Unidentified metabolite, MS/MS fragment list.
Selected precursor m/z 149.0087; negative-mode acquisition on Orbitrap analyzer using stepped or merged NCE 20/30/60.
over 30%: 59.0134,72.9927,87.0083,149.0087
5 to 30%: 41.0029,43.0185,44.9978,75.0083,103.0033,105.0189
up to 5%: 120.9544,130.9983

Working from [M-H]-: M = 149.0087 + 1.0073 = 150.0160 Da.
No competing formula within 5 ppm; C4H6O6 fits at -3.1 ppm with RDBE 2.
How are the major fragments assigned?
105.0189 C3H5O4-, loss of carbon dioxide (CO2)
103.0033 C3H3O4-, loss of formic acid (or H2O + CO) (CH2O2)
87.0083 C3H3O3-, loss of CH2O3
75.0083 C2H3O3-, loss of C2H2O3
72.9927 C2HO3-, loss of C2H4O3
59.0134 C2H3O2-, loss of C2H2O4; acetate or sugar cross-ring ion
44.9978 CHO2-, loss of C3H4O4
43.0185 C2H3O-, loss of C2H2O5
41.0029 C2HO-, loss of C2H4O5
The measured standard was Tartaric acid (C4H6O6), SMILES O=C(O)C(O)C(O)C(=O)O.
Pathway/superclass/class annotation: Fatty acids / Fatty Acids and Conjugates / Hydroxy fatty acids
